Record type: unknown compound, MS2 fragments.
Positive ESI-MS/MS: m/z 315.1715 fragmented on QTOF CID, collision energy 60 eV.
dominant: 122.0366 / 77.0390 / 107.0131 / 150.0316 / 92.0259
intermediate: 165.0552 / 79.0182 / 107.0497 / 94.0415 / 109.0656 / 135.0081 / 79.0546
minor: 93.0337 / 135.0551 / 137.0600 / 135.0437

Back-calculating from [M+H]+, 315.1715 - 1.0073 yields a neutral mass of 314.1642 Da.
Accurate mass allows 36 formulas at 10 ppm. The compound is C18H22N2O3 (+3.8 ppm, 9 rings plus double bonds).
Product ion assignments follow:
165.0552 C9H9O3+, loss of C9H14N2
122.0366 C7H6O2+, loss of C11H17N2O
92.0259 C6H4O+, loss of C12H19N2O2
79.0182 C5H3O+, loss of C13H20N2O2
77.0390 C6H5+, loss of C12H18N2O3; phenyl
Suggested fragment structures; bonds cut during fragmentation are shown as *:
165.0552 *C(=O)c1cc(OC)ccc1OC
Conclusion: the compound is C1CC(n2cccc2)CCN1C(=O)c1cc(OC)ccc1OC, formula C18H22N2O3.
